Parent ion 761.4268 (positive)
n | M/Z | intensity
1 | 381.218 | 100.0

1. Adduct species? [2M+H]+
2. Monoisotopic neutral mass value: 380.2100
3. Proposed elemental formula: C23H28N2O3
4. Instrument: Bruker timsTOF Pro 2
5. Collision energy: 20 eV
6. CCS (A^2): 275.6
